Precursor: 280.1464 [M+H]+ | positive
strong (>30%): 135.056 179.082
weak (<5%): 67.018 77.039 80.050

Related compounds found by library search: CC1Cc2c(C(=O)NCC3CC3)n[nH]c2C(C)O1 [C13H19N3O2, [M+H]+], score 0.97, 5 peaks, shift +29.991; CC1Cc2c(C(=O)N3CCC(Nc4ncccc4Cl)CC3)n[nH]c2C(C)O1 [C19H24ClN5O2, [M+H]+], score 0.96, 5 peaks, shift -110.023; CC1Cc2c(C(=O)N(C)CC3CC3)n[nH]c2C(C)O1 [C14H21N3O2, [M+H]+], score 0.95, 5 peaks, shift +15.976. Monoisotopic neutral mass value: 279.1383. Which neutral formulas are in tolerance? C14H18FN3O2 (+2.9 ppm), C12H23FNO3P (-3.0 ppm), C14H21N3OS (-5.1 ppm), C9H21N5O3S (+9.4 ppm); 14 CHNOPSFCl formulas within 10 ppm. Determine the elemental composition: C14H18FN3O2. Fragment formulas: 179.082 C9H11N2O2+. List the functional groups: amide; pyrazole. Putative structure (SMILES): CC1Cc2c(C(=O)N3CCC=C(F)C3)n[nH]c2C(C)O1. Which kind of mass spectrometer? Bruker timsTOF Pro 2. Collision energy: 40 eV. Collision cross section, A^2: 163.2.
